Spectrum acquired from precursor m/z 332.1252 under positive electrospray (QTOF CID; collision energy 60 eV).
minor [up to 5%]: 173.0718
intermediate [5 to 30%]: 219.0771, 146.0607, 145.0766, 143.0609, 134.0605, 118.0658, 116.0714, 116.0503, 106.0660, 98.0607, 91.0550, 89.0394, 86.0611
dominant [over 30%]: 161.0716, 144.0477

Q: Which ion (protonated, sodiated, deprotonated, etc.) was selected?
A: [M+H]+
Q: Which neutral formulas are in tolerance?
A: C10H23Cl2N5O3 (+0.4 ppm), C17H13N7O (-0.7 ppm), C16H23ClFNOS (+1.9 ppm), C16H17N3O5 (+3.3 ppm); 56 CHNOPSFCl formulas within 10 ppm
Q: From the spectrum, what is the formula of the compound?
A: C16H17N3O5
Q: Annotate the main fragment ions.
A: 161.0716 C9H9N2O+, 143.0609 C9H7N2+, 116.0714 C5H10NO2+, 98.0607 C5H8NO+, 86.0611 C4H8NO+
Q: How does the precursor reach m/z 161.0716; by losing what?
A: C7H9NO4
Q: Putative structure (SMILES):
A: C(=O)(O)C1COCCN1C(=O)Cn1cnc2c(C)cccc2c1=O
